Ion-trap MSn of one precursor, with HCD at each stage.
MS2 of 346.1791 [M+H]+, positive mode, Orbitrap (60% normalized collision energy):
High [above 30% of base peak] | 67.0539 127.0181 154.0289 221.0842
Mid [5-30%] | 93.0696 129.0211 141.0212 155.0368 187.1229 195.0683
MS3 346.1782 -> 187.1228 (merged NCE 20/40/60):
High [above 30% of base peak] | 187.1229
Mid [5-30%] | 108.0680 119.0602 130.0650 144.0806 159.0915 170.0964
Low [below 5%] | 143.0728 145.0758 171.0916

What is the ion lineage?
C18H25ClN5+ -(C6H10ClN3)-> C12H15N2+
{"formula": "C18H24ClN5", "smiles": "CC(C)(C)c1cn(C2CC3CCC(C2)N3c2ccncc2Cl)nn1"}
